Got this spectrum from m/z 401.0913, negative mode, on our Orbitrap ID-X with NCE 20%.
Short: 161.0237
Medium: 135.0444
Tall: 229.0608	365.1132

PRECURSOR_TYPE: [M+Cl]-
Formula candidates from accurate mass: C20H18N2O5 (+0.9 ppm), C12H19F5N2O5 (+1.3 ppm), C12H23Cl2F3N4O (+4.9 ppm); 57 CHNOPSFCl formulas within 5 ppm
Predicted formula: C20H18N2O5
Determine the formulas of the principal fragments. 365.1132 C20H17N2O5-; 229.0608 C12H9N2O3-; 161.0237 C9H5O3-
Which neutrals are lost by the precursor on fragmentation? ClH (hydrogen chloride) to 365.1132
What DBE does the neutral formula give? 13
Inferred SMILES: O=C(C=Cc1ccc(O)c(O)c1)NC(Cc1c[nH]c2ccccc12)C(=O)O
Compound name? N-Caffeoyltryptophan
